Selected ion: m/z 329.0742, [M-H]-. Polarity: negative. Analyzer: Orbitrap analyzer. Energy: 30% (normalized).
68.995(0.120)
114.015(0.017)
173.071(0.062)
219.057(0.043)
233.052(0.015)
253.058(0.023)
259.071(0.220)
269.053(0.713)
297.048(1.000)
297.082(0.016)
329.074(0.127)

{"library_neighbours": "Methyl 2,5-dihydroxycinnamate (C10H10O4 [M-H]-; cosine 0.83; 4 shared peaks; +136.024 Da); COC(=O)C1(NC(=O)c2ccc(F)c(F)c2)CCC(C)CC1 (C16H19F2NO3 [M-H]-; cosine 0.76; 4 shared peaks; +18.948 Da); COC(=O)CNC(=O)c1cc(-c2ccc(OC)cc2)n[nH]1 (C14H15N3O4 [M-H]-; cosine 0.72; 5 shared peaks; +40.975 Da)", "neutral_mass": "330.0827", "formula": "C14H13F3N2O4", "neutral_losses": "CH4O (methanol) to 297.048", "smiles": "COC(=O)C(O)(c1c(C)[nH]n(-c2ccccc2)c1=O)C(F)(F)F"}
